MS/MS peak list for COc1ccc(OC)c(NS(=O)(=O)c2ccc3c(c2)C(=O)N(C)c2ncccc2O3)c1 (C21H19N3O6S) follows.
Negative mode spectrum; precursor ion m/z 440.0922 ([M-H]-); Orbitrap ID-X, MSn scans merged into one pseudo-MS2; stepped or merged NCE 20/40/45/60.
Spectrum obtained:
DOMINANT [> 30 %]: 410.045 440.092 | INTERMEDIATE [5–30 %]: 225.067 319.072 346.083 318.088 360.098 289.028 | MINOR [≤ 5 %]: 95.014 345.075 122.025
